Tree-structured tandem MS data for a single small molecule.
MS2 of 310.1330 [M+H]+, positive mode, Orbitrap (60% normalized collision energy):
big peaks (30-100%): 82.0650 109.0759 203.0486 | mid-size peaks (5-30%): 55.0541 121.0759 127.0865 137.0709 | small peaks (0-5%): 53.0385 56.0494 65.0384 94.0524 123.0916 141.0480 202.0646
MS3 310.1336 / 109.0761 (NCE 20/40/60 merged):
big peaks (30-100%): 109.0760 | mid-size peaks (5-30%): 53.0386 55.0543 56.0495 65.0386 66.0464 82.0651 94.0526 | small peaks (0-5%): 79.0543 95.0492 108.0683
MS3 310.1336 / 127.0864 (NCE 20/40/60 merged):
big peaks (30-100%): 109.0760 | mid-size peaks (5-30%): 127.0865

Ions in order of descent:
C13H20N5O2S+, minus C7H11N3O2S gives C6H9N2+
Candidate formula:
C13H19N5O2S
Output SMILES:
CCc1cc(CNS(=O)(=O)c2cn3c(n2)CCCC3)[nH]n1
